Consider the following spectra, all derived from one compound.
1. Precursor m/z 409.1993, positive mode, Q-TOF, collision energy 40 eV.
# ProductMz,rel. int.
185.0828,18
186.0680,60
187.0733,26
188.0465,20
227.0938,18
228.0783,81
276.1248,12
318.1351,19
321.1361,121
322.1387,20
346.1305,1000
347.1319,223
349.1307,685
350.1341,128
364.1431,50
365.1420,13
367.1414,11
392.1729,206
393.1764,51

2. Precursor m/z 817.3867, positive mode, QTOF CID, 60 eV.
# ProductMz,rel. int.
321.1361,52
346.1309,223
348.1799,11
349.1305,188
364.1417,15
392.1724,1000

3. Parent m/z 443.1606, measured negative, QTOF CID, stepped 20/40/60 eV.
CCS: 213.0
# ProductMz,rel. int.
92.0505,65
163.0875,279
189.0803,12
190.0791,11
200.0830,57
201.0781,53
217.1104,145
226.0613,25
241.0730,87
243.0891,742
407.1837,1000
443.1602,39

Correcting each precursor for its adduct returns 408.1920 from 409.1993 as [M+H]+; 408.1897 from 817.3867 as [2M+H]+; 408.1912 from 443.1606 as [M+Cl]-.
Formula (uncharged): C21H24N6O3
Which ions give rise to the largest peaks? from the [2M+H]+ precursor, 392.1724 C21H22N5O3+, 349.1305 C19H17N4O3+, 346.1309 C19H16N5O2+, 321.1361 C18H17N4O2+
SMILES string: CCNC(=O)c1cccc(NC(=O)CCc2c(C)nc3c(C(N)=O)cnn3c2C)c1
